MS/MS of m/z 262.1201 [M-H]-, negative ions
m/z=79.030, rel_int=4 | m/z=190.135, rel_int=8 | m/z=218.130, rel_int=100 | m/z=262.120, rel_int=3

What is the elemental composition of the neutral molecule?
C13H17N3O3
What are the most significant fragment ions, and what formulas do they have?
218.130 C12H16N3O-; 190.135 C11H16N3-; 79.030 C4H3N2-
Neutral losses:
CO2 (carbon dioxide) to 218.130
Candidate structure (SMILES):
O=C(NC(C(=O)O)C1CCCCC1)c1cnccn1
Which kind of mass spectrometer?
Orbitrap ID-X
Energy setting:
NCE 30
